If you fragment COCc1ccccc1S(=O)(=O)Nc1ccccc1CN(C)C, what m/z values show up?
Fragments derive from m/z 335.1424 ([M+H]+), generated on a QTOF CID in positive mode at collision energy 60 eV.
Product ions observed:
strong (>30%): 91.055 [C7H7+] 106.066 [C7H8N+] 135.092 [C8H11N2+] 152.063 165.071 178.073 179.074 180.081 192.082 193.089 194.097
medium (5-30%): 77.040 [C6H5+] 79.055 [C6H7+] 151.055 167.077 177.068 191.073
Collision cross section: 170.6
